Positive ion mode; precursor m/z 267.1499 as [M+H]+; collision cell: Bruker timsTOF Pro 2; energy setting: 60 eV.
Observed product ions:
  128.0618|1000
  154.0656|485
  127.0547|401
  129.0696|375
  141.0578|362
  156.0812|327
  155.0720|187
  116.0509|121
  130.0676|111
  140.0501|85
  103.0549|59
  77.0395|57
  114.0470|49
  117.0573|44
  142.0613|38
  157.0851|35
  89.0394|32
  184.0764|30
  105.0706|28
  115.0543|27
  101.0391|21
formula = C17H18N2O
groups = amide, benzene ring, pyridine, alkyne
smiles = C#CC(C)N(C)C(=O)c1cc(C)cc2c(C)ccnc12
